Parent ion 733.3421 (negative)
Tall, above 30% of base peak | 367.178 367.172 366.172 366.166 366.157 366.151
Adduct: [2M-H]-
Formula: C18H21N7O2
Precursor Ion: C36H41N14O4-
Instrument: Bruker timsTOF Pro 2
Collision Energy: 20 eV
Ccs: 257.6
